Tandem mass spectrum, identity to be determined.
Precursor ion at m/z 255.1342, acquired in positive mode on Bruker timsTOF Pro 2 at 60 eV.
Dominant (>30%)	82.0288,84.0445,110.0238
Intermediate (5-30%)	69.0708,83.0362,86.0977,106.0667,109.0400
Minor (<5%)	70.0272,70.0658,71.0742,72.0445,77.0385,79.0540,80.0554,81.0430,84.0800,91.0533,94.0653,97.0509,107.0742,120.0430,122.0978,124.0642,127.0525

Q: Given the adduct [M+H]+, what is the neutral mass? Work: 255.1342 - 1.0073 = 254.1269 Da.
A 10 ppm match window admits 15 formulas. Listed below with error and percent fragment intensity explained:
C12H18N2O4 +1.0 ppm, 94%
C13H14N6 -4.2 ppm, 85%
C10H15FN6O -8.7 ppm, 96%
Equal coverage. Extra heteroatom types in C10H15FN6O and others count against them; C12H18N2O4 stands (+1.0 ppm, RDBE 5).
Major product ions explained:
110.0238 C5H4NO2+, loss of C7H15NO2
84.0445 C4H6NO+, loss of C8H13NO3
83.0362 C4H5NO+, loss of C8H14NO3
82.0288 C4H4NO+, loss of C8H15NO3
69.0708 C5H9+, loss of C7H10N2O4
Explained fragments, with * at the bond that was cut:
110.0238 *C(=O)c1ocnc1C
84.0445 *c1ocnc1C
83.0362 *c1ocnc1C
82.0288 *c1ocnc1C
Candidate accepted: COC(=O)C(NC(=O)c1ocnc1C)C(C)(C)C, C12H18N2O4.
